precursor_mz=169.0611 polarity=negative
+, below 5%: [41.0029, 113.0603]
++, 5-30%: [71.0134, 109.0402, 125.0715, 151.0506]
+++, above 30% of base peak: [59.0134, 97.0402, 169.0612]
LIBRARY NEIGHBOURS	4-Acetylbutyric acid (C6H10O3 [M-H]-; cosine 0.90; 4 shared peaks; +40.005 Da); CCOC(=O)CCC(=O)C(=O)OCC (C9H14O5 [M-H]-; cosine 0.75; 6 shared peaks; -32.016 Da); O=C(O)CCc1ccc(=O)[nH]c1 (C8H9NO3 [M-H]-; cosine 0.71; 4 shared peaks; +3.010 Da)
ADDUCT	[M-H]-
FORMULA	C7H10N2O3
FRAGMENTS	125.0715 C6H9N2O-; 97.0402 C4H5N2O-; 59.0134 C2H3O2-
DIAGNOSTIC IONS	59.0134 = acetate or sugar cross-ring ion
SMILES	N1N=C(C)C(CCC(=O)O)C1=O
INSTRUMENT	Orbitrap ID-X
COLLISION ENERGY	NCE 20
